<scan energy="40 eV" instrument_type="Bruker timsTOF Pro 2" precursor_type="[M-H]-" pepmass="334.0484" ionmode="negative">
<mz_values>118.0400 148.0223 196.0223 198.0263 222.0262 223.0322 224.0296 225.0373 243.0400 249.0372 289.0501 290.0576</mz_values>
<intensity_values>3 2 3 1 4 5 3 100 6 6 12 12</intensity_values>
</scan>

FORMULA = C15H11F2N3O2S
SMILES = O=C(O)c1ccc2nc(C=Cc3cnn(CC(F)F)c3)sc2c1
